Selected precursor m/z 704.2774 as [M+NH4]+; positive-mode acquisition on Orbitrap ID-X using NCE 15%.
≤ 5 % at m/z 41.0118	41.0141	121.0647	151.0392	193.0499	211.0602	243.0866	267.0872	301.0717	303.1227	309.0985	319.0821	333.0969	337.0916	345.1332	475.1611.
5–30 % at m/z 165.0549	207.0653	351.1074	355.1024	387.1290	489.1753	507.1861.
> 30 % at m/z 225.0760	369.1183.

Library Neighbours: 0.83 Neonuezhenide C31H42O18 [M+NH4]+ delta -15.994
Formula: C31H42O17
Smiles: CC=C1C(OC2OC(CO)C(O)C(O)C2O)OC=C(C(=O)OC)C1CC(=O)OCC1OC(OCCc2ccc(O)cc2)C(O)C(O)C1O
Name: Nuezhenide
Reported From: Ligustrum lucidum, Ligustrum japonicum, Syringa vulgaris, Fraxinus excelsior and others
